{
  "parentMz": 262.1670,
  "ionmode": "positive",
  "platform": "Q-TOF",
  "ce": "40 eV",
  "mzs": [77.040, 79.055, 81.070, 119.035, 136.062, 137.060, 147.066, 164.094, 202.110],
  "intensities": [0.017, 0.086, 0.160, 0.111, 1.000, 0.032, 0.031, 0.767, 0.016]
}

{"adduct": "[M+H]+", "formula": "C13H19N5O", "smiles": "CCn1cnc2c(NC3CCC(O)CC3)ncnc21"}
